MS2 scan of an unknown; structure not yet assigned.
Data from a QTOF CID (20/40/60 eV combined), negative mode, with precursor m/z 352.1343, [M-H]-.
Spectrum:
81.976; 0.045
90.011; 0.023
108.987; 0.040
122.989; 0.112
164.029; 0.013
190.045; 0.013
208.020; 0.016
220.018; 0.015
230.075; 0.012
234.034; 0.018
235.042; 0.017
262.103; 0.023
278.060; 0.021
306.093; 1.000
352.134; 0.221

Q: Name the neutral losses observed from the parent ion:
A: C2H6O (ethanol) to 306.093
Q: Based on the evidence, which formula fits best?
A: C16H23N3O4S
Q: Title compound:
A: ethyl N-[4-({3-methoxy-2-methylspiro[3.3]heptan-1-yl}carbamoyl)-1,3-thiazol-5-yl]carbamate
Q: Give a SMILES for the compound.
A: CCOC(=O)Nc1scnc1C(=O)NC1C(C)C(OC)C12CCC2
